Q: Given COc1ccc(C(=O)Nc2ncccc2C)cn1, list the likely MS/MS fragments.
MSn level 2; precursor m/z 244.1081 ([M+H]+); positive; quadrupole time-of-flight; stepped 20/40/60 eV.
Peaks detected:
mz: 80.050,92.050,93.021,95.013,108.045,136.040,226.098,244.108
Rel. Int.: 48,156,125,201,197,999,355,426
assignment: C5H6N+,C6H6N+,C5H3NO+,-,C6H6NO+,C7H6NO2+,C13H12N3O+,C13H14N3O2+
CCS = 153.0
